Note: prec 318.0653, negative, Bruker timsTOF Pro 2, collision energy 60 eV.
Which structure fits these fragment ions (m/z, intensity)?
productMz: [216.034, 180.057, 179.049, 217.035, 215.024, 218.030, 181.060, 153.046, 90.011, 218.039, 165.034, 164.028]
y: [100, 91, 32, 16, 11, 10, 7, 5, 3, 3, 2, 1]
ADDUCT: [M-H]-
NEUTRAL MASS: 319.0724
FORMULA: C15H14ClN3O3
FRAGMENTS: 216.034 C11H7ClN3-, 180.057 C11H6N3-, 153.046 C10H5N2-
SMILES: Cc1cc(Cl)c2ncc(C#N)c(NCC(C)(O)C(=O)O)c2c1
NAME: 3-[(8-chloro-3-cyano-6-methylquinolin-4-yl)amino]-2-hydroxy-2-methylpropanoic acid
